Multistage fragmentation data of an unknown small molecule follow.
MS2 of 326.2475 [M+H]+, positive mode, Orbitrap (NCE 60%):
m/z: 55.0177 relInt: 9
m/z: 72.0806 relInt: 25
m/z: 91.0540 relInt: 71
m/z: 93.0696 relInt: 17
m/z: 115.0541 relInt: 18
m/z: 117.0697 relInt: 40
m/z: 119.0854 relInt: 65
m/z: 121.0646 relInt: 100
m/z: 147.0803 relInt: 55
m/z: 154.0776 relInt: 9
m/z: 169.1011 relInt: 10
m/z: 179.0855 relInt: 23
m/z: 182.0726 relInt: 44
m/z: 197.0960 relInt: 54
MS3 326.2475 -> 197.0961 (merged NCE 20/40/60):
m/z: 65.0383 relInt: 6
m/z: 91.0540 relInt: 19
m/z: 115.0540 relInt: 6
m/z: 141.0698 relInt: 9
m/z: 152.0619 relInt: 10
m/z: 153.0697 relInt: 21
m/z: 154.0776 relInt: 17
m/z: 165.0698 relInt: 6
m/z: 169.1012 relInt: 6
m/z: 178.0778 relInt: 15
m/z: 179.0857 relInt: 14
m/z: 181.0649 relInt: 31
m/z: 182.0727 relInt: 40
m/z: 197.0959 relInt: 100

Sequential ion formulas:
C22H32NO+ -(C8H19N)-> C14H13O+
- Molecular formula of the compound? C22H31NO
- State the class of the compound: Benzenoids > Benzene and substituted derivatives > Diphenylmethanes
- Best-matching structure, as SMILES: Cc1ccc(O)c(C(CCN(C(C)C)C(C)C)c2ccccc2)c1
- What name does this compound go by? tolterodine
